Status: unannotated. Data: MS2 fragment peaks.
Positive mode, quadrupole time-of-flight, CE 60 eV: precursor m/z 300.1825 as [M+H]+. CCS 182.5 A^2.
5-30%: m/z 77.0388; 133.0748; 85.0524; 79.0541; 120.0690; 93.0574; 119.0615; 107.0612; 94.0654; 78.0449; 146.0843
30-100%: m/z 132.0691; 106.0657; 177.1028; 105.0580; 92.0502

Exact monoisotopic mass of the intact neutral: 299.1746
Fragmentation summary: 177.1028 C10H13N2O+; 132.0691 C8H8N2+; 120.0690 C7H8N2+; 119.0615 C7H7N2+; 107.0612 C6H7N2+; 105.0580 C7H7N+; 92.0502 C6H6N+; 77.0388 C6H5+
Suggest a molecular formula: C16H21N5O
Degrees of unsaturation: 9
Which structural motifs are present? aniline nitrogen; pyridine; morpholine; pyrimidine
Name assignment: 2,6-dimethyl-N-{[6-(morpholin-4-yl)pyridin-3-yl]methyl}pyrimidin-4-amine
Structure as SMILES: Cc1cc(NCc2ccc(N3CCOCC3)nc2)nc(C)n1
